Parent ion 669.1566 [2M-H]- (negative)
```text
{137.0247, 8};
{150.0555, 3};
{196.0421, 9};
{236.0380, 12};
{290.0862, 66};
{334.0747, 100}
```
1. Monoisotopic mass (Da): 335.0827
2. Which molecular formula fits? C16H17NO5S
3. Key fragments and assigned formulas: 334.0747 C16H16NO5S-; 290.0862 C15H16NO3S-; 236.0380 C11H10NO3S-; 150.0555 C8H8NO2-; 137.0247 C7H5O3-
4. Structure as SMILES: Cc1oc(CN(C)C(=O)c2cc3c(s2)CCOC3)cc1C(=O)O
5. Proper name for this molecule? 2-methyl-5-[(N-methyl-1-{4H,6H,7H-thieno[3,2-c]pyran-2-yl}formamido)methyl]furan-3-carboxylic acid
6. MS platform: Bruker timsTOF Pro 2
7. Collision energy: 40 eV
8. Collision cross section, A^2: 252.7
